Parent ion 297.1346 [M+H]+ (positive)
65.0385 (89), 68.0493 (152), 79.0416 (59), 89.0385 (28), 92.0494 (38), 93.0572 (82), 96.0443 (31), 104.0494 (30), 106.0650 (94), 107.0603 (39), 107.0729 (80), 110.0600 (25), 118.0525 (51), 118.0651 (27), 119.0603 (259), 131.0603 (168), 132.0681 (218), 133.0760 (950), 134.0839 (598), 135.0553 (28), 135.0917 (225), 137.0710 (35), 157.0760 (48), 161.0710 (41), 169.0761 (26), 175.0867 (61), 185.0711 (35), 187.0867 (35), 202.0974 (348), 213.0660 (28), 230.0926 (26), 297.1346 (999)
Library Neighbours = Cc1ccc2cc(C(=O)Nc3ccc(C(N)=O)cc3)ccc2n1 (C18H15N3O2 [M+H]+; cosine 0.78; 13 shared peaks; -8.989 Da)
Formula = C16H16N4O2
Precursor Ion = C16H17N4O2+
Smiles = O=C(c1cc(=O)[nH]c(C2CC2)n1)N1CCCc2ncccc21
Instrument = Orbitrap ID-X, MSn scans merged into one pseudo-MS2
Collision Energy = NCE 20/40/45/60 merged
